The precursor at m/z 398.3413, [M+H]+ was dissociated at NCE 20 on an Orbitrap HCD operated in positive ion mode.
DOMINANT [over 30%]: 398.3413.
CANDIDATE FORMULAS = C17H41F2N7O (-0.1 ppm), C27H43NO (-1.1 ppm), C22H43F4N (+2.2 ppm), C20H40FN7 (+2.8 ppm), C24H44FNO2 (-4.0 ppm)
FORMULA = C27H43NO
